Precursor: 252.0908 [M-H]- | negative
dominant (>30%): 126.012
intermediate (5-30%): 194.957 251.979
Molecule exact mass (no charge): 253.0982
From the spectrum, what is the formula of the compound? C12H16ClN3O
Composition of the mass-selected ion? C12H15ClN3O-
Fragment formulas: 126.012 C6H5ClN-
Double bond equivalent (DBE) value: 6
What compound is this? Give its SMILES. Clc1cccc(NC(=O)NC2CCNCC2)c1
Which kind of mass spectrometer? Orbitrap ID-X
Which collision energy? 20% (normalized)
